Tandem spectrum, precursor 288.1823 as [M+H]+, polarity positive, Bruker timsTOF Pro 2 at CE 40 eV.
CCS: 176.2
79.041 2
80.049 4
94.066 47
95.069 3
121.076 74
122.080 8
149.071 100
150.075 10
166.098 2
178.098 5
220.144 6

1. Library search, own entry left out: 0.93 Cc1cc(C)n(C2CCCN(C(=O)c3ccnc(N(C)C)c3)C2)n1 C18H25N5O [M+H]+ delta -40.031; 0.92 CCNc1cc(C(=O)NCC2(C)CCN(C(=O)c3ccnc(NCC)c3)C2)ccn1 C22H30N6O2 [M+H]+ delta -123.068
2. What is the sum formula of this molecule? C15H21N5O
3. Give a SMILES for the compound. CC(CNC(=O)c1ccnc(N(C)C)c1)Cn1ccnc1
